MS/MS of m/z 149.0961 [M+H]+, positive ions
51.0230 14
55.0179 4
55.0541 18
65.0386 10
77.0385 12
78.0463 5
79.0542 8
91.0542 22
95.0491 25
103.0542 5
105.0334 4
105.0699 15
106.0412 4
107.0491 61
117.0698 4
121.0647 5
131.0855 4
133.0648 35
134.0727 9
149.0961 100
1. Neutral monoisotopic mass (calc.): 148.0888
2. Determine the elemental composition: C10H12O
3. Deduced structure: CC(C)c1cccc(=O)cc1
4. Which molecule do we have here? Nezukone
5. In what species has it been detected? Etlingera elatior, Alpinia zerumbet
6. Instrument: Orbitrap ID-X, MSn scans merged into one pseudo-MS2
7. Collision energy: NCE 20/30/40/45/60 merged
